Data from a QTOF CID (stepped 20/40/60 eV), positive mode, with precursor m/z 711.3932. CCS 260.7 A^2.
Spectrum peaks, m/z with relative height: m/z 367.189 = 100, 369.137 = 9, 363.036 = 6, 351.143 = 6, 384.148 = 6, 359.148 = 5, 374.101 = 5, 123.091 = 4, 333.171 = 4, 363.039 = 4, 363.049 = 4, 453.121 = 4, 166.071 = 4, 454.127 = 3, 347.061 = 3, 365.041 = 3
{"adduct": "[2M+Na]+", "neutral_mass": "344.2012", "formula": "C19H25FN4O", "smiles": "Cc1nn(C)cc1C(C)NC(=O)N(Cc1ccc(F)cc1)CC1CC1"}
